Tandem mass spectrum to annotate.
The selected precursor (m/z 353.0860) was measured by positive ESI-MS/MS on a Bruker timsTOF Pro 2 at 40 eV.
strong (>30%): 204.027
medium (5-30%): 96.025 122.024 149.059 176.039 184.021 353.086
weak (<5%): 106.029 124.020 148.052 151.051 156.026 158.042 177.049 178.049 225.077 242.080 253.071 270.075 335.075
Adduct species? [M+H]+. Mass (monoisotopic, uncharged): 352.0783. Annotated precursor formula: C15H12F3N4O3+. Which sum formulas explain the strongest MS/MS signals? 204.027 C8H5F3NO2+; 184.021 C8H4F2NO2+; 122.024 C6H4NO2+. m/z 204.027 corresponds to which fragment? C8H5F3NO2+. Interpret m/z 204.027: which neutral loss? C7H7N3O. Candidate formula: C15H11F3N4O3. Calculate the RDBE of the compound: 11. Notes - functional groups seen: amide, benzene ring, pyridine, imidazole, trifluoromethyl. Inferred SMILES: O=C(Nc1ccc2[nH]c(=O)[nH]c2c1)c1cccnc1OCC(F)(F)F.
